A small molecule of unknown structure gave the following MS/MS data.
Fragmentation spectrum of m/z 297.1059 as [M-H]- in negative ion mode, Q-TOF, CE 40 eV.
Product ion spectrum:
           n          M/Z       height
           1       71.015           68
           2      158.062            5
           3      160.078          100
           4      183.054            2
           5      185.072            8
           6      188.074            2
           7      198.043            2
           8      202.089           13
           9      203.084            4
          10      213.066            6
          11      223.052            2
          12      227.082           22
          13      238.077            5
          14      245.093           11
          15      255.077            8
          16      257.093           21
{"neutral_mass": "298.1129", "precursor_ion": "C14H15F2N2O3-", "fragments": "257.093 C14H13N2O3-, 227.082 C13H11N2O2-, 71.015 C3H3O2-", "formula": "C14H16F2N2O3", "rdbe": "7", "groups": "amide, lactam, alcohol, benzene ring", "smiles": "CN1C(=O)CCc2cc(C(=O)NCC(O)C(F)F)ccc21"}
